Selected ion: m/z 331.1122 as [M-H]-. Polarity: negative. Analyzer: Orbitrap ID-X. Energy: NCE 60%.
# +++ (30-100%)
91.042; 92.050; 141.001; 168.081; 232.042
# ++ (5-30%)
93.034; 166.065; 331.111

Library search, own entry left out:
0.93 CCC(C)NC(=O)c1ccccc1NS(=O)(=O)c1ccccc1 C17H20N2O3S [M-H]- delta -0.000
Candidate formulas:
C17H20N2O3S (0.0 ppm), C15H22F2N2S2 (+0.7 ppm), C19H21ClO3 (+4.7 ppm); 38 CHNOPSFCl formulas within 5 ppm
Which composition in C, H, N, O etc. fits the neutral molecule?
C17H20N2O3S
Top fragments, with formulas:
93.034 C6H5O-
Unsaturation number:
9
Any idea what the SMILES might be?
CCOC(=O)c1c(-c2ccc(OC)cc2)csc1N=CN(C)C
